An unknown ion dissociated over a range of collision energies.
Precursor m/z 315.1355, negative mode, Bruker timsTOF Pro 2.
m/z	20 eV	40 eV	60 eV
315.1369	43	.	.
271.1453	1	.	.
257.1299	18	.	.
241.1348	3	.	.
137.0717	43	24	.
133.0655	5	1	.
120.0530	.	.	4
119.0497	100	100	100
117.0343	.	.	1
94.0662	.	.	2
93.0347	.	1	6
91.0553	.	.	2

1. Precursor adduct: [M-H]-
2. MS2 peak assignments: 257.1299 C15H17N2O2-; 137.0717 C7H9N2O-; 119.0497 C8H7O-
3. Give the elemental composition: C17H20N2O4
4. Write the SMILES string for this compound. Cc1ccc(C(=O)NC(C)c2ccc(OCC(=O)O)cc2)n1C
5. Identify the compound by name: 2-(4-{1-[(1,5-dimethyl-1H-pyrrol-2-yl)formamido]ethyl}phenoxy)acetic acid
